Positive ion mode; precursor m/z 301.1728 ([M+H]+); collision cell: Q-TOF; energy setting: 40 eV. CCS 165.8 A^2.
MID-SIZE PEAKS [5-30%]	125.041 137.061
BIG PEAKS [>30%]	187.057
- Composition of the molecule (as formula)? C15H22F2N2O2
- Output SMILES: c1cc(CN2CCCC2CNC)cc(OC(F)F)c1OC
